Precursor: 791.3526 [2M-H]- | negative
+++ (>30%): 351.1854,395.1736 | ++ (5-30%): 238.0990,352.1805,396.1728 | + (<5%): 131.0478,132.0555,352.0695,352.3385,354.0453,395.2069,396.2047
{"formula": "C21H24N4O4", "smiles": "O=C(O)c1n[nH]c2ccc(NCc3ccc(OCCN4CCOCC4)cc3)cc12", "instrument": "Bruker timsTOF Pro 2", "collision_energy": "40 eV", "ccs": "272.4"}
